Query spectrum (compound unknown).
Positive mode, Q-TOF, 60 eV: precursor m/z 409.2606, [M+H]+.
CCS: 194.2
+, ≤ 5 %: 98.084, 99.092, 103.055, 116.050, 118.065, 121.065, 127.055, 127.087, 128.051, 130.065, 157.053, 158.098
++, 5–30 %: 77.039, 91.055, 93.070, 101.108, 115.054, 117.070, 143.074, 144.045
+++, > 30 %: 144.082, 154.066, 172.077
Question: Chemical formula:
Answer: C24H32N4O2
Question: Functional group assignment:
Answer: amide; tertiary amine; benzene ring; indole; piperidine; piperazine
Question: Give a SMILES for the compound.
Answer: c1ccc2c(c1)cc(C(=O)N1CCC3(CC1)CC3C(=O)N1CCN(C)CC1)n2CC
